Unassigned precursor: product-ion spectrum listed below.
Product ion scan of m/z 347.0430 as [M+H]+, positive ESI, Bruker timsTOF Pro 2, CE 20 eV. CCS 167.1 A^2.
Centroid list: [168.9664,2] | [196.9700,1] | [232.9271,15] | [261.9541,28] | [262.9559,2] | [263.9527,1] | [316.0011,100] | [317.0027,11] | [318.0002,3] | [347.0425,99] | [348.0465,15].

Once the [M+H]+ adduct is accounted for, M = 347.0430 - 1.0073 = 346.0357 Da.
The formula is C13H19BrN2O2S (+1.9 ppm, RDBE 5).
Diagnostic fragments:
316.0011 C12H15BrNO2S+, loss of methylamine (CH5N)
261.9541 C8H9BrNO2S+, loss of C5H11N
232.9271 C7H6BrO2S+, loss of C6H14N2
For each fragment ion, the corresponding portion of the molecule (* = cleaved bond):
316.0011 *C1CCCN(S(=O)(=O)c2ccc(C)cc2Br)C1
232.9271 *S(=O)(=O)c1ccc(C)cc1Br
On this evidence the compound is 1-(2-bromo-4-methylbenzenesulfonyl)-N-methylpiperidin-3-amine (C13H19BrN2O2S), SMILES CNC1CCCN(S(=O)(=O)c2ccc(C)cc2Br)C1.
